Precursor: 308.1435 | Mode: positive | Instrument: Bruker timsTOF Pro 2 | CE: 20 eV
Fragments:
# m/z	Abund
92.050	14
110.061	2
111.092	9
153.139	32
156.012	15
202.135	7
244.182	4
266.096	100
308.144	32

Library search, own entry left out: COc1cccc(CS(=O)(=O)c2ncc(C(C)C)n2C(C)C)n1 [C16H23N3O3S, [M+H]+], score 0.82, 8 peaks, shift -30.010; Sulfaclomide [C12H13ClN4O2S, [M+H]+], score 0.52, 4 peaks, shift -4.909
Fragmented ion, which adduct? [M+H]+
Possible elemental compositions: C15H21N3O2S (+2.5 ppm), C17H22ClNO2 (+7.5 ppm), C12H17N7O3 (-10.0 ppm); 31 CHNOPSFCl formulas within 10 ppm
Based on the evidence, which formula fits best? C15H21N3O2S
Fragmentation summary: 266.096 C12H16N3O2S+, 156.012 C6H6NO2S+, 153.139 C9H17N2+
Determine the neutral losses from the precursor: C3H6 (propene) to 266.096
From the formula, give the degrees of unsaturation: 7
Connectivity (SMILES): c1cccnc1CS(=O)(=O)c1ncc(C(C)C)n1C(C)C
